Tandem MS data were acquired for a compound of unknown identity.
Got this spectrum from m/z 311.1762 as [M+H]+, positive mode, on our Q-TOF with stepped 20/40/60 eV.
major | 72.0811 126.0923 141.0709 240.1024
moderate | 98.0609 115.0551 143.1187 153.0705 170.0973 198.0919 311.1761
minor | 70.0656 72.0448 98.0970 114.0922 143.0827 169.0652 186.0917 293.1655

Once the [M+H]+ adduct is accounted for, M = 311.1762 - 1.0073 = 310.1689 Da.
Filtering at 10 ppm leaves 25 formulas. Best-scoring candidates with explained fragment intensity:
C19H22N2O2 +2.6 ppm, 100%
C9H20F2N8O2 +3.9 ppm, 95%
C12H19FN8O +7.5 ppm, 97%
The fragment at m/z 143.0827 argues against C12H19FN8O, since only C19H22N2O2 gives a fit, namely C6H11N2O2+.
On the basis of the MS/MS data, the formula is C19H22N2O2 (+2.6 ppm; 10 rings and double bonds).
Interpreting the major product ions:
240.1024 C15H14NO2+, loss of pyrrolidine (C4H9N)
170.0973 C12H12N+, loss of C7H11NO2
143.1187 C7H15N2O+, loss of C12H8O
141.0709 C11H9+, loss of C8H14N2O2
126.0923 C7H12NO+, loss of C12H11NO
98.0609 C5H8NO+, loss of C14H15NO
72.0811 C4H10N+, loss of C15H13NO2
Substructure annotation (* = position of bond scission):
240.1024 *C(=O)CCNC(=O)Cc1ccc2ccccc2c1
143.1187 *NCCC(=O)N1CCCC1
141.0709 *Cc1ccc2ccccc2c1
126.0923 *CCC(=O)N1CCCC1
The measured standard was 2-(naphthalen-2-yl)-N-[3-oxo-3-(pyrrolidin-1-yl)propyl]acetamide (C19H22N2O2), SMILES O=C(Cc1ccc2ccccc2c1)NCCC(=O)N1CCCC1.
